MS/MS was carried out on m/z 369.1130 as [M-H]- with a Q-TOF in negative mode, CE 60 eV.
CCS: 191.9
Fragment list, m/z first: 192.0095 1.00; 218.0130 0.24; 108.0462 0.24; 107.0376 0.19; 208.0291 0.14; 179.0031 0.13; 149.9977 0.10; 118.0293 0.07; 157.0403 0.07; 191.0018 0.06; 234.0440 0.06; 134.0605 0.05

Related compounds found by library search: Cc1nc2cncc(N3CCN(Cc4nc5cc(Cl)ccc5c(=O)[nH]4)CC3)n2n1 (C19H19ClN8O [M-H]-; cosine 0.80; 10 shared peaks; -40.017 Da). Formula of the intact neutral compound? C19H19ClN4O2. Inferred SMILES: O=c1[nH]c(CN2CCN(c3ccccc3O)CC2)nc2cc(Cl)ccc12. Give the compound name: 7-chloro-2-{[4-(2-hydroxyphenyl)piperazin-1-yl]methyl}-3,4-dihydroquinazolin-4-one.
